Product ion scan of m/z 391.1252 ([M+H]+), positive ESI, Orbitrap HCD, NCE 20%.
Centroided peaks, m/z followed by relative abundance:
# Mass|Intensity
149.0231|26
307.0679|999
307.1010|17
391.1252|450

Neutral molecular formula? C18H22N4O2S2. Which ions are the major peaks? 307.0679 C13H15N4OS2+. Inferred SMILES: CC(C)CC(=O)Nc1nc2cc3sc(NC(=O)CC(C)C)nc3cc2s1.
